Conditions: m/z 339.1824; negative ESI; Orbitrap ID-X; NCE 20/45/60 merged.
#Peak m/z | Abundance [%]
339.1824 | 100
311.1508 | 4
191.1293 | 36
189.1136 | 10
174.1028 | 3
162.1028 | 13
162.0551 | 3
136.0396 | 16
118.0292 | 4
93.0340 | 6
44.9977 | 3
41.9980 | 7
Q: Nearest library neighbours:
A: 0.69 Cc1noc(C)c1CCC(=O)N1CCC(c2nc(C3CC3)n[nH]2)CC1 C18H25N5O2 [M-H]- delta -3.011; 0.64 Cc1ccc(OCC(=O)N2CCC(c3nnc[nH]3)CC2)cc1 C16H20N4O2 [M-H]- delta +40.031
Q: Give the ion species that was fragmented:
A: [M-H]-
Q: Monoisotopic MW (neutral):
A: 340.1899
Q: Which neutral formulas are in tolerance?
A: C19H24N4O2 (-0.7 ppm), C16H28ClF3N2 (+1.1 ppm), C13H30Cl2N6 (-3.6 ppm), C16H30F2O3S (+3.8 ppm); 18 CHNOPSFCl formulas within 5 ppm
Q: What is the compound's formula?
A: C19H24N4O2
Q: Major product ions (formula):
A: 311.1508 C17H19N4O2-, 191.1293 C10H15N4-, 189.1136 C10H13N4-, 162.1028 C9H12N3-, 136.0396 C7H6NO2-, 118.0292 C7H4NO-, 93.0340 C6H5O-, 41.9980 CNO-
Q: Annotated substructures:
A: amide; benzene ring; piperidine
Q: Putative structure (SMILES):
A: CCOc1ccccc1C(=O)N1CCC(c2nc(C3CC3)n[nH]2)CC1
Q: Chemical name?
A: 4-(5-CYCLOPROPYL-4H-1,2,4-TRIAZOL-3-YL)-1-(2-ETHOXYBENZOYL)PIPERIDINE
